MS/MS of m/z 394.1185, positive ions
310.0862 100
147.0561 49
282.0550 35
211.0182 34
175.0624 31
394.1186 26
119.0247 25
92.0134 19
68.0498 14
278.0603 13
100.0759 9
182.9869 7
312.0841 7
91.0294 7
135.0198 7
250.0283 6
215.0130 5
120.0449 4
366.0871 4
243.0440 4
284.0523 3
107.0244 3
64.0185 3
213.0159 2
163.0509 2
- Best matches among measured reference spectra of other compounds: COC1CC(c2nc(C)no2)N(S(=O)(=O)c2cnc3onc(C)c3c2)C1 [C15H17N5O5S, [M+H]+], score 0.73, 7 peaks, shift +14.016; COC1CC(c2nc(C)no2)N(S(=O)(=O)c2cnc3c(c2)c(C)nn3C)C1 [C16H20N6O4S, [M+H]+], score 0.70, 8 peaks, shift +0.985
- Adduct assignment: [M+H]+
- State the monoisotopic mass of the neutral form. 393.1107
- What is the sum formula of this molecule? C16H19N5O5S
- Determine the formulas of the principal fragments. 310.0862 C13H16N3O4S+, 282.0550 C11H12N3O4S+, 278.0603 C12H12N3O3S+, 147.0561 C8H7N2O+, 119.0247 C6H3N2O+, 100.0759 C5H10NO+, 92.0134 C5H2NO+, 68.0498 C4H6N+
- Functional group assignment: methoxy, sulfonamide, pyridine, pyrrolidine
- What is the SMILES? CCc1noc2ncc(S(=O)(=O)N3CC(OC)CC3c3nc(C)no3)cc12
- Which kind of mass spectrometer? Bruker timsTOF Pro 2
- Which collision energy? 20/40/60 eV combined
- Collision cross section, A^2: 188.1
